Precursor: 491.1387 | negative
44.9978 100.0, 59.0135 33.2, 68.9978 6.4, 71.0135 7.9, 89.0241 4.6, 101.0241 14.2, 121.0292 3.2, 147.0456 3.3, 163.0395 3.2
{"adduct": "[M+HCOO]-", "formula": "C19H26O12", "precursor_ion": "C20H27O14-", "np_class": "Terpenoids / Monoterpenoids", "smiles": "C12C(C(=O)OC)=COC(OC3OC(CO)C(O)C(O)C3O)C1C(COC(C)=O)=CC2O", "name": "Daphylloside", "reported_from": "Galium mollugo, Oldenlandia herbacea, Galium macedonicum and others", "instrument": "Orbitrap ID-X", "collision_energy": "60% (normalized)"}
